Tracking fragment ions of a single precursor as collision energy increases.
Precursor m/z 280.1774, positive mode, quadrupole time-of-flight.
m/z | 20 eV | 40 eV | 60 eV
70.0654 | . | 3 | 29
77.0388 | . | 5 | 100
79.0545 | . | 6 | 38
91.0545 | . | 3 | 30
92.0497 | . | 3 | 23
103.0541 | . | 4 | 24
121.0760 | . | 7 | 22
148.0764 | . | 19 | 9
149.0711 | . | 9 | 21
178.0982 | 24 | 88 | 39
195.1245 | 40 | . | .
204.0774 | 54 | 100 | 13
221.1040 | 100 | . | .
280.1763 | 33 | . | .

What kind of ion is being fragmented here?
[M+H]+
Assign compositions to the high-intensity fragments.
221.1040 C10H13N4O2+; 204.0774 C10H10N3O2+; 195.1245 C9H15N4O+; 178.0982 C9H12N3O+; 149.0711 C8H9N2O+; 148.0764 C9H10NO+; 121.0760 C7H9N2+; 92.0497 C6H6N+
Top-ranked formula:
C13H21N5O2
Enter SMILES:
CC(C)NC(=O)N1CCCC(c2cc(C(N)=O)[nH]n2)C1
